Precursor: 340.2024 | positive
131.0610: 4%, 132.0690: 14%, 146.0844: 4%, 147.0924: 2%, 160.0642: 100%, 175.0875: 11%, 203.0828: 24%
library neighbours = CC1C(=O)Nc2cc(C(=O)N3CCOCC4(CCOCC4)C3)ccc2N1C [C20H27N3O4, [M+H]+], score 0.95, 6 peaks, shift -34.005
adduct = [M+H]+
candidate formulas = C20H25N3O2 (+1.3 ppm), C17H26FN3O3 (-2.1 ppm), C12H29N5O4S (+3.2 ppm), C12H30ClN7S (-6.1 ppm); 29 CHNOPSFCl formulas within 10 ppm
formula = C20H25N3O2
smiles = CC1C(=O)Nc2cc(C(=O)N3CC(C4CC4)C3C3CC3)ccc2N1C
instrument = Bruker timsTOF Pro 2
collision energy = 60 eV
ccs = 187.3
